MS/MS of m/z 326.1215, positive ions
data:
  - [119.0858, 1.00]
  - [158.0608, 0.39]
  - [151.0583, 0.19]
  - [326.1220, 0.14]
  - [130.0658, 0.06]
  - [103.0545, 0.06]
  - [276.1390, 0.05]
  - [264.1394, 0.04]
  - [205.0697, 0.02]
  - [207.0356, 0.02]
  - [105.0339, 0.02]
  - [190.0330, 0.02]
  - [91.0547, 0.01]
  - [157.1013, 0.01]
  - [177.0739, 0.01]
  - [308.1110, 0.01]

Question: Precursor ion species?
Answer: [M+H]+
Question: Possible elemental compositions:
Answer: C16H20FNO3S (-1.8 ppm), C19H19NO2S (+1.8 ppm), C10H20ClN5O5 (-3.3 ppm), C8H16F5N5O3 (-9.6 ppm); 49 CHNOPSFCl formulas within 10 ppm
Question: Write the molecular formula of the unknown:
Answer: C19H19NO2S
Question: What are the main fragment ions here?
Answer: 158.0608 C10H8NO+; 151.0583 C9H11S+; 130.0658 C9H8N+; 119.0858 C9H11+; 103.0545 C8H7+
Question: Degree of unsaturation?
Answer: 11
Question: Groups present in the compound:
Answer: benzene ring
Question: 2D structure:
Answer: Cc1cc(C)cc(CS(=O)Cc2coc(-c3ccccc3)n2)c1
Question: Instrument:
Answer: Bruker timsTOF Pro 2
Question: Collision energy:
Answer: 20 eV
Question: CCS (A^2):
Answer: 168.8
